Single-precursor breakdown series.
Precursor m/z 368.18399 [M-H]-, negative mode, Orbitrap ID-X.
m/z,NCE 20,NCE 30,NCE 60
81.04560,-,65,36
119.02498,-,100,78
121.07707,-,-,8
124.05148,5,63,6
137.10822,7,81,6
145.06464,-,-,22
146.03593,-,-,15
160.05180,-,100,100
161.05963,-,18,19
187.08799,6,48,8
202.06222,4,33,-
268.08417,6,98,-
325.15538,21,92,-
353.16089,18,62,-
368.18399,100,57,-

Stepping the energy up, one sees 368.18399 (C18H22N7O2-) lose its lead to 160.05180 (C8H6N3O-).
Fragments	353.16089 C17H19N7O2-, 160.05180 C8H6N3O-, 145.06464 C8H7N3-, 137.10822 C8H13N2-, 124.05148 C5H6N3O-, 81.04560 C4H5N2-
Formula	C18H23N7O2
Smiles	COc1ccc(NC(=O)c2cnn(C(C)(C)C)c2C)cc1-n1nnnc1C
